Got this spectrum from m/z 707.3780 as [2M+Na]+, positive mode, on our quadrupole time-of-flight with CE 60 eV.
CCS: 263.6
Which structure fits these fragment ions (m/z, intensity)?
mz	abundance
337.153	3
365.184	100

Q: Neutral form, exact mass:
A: 342.1943
Q: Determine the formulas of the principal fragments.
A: 365.184 C20H26N2NaO3+
Q: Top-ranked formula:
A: C20H26N2O3
Q: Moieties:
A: amide, benzene ring
Q: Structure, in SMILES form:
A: O=C(NCCCN(C(=O)C1CCC1)C1CC1)C1COc2ccccc21
